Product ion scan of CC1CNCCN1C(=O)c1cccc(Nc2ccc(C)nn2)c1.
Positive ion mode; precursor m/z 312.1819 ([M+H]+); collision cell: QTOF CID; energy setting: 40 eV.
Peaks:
# Ion m/z,Relative intensity
212.085,54
184.087,100
183.079,47
157.074,22
92.051,26
59.036,4
